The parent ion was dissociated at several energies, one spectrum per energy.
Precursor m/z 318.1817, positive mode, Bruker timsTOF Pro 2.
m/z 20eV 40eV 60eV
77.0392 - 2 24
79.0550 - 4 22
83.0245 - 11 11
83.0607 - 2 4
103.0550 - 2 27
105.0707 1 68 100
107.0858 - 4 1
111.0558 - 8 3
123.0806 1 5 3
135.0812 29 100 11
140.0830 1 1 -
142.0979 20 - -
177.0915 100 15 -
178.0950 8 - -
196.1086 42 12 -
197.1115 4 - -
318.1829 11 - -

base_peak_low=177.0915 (C11H13O2+); base_peak_high=105.0707 (C8H9+)
Question: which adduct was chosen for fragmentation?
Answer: [M+H]+
Question: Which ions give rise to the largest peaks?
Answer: 196.1086 C9H14N3O2+; 177.0915 C11H13O2+; 142.0979 C6H12N3O+; 135.0812 C9H11O+; 105.0707 C8H9+; 103.0550 C8H7+; 83.0245 C3H3N2O+; 79.0550 C6H7+
Question: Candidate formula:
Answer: C17H23N3O3
Question: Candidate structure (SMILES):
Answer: Cc1ccc(C)cc1OCCC(=O)N(C)C(C)c1nc(C)no1
